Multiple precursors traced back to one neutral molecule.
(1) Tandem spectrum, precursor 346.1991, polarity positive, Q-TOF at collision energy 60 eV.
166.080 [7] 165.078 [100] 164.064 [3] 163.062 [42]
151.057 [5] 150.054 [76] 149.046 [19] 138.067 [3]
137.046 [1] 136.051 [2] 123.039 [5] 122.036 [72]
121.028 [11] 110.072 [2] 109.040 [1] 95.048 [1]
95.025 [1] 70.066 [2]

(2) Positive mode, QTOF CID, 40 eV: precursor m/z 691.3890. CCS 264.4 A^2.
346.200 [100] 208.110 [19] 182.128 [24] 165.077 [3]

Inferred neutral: 345.1918 from 346.1991 as [M+H]+, 345.1909 from 691.3890 as [2M+H]+
What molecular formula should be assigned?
C16H23N7O2
Which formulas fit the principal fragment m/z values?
from the [M+H]+ precursor, 165.078 C7H9N4O+; 163.062 C7H7N4O+; 149.046 C6H5N4O+; 122.036 C5H4N3O+
Tentative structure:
c1(NC(=O)N2CCCC2c2noc(C(C)C)n2)cnc(N(C)C)nc1
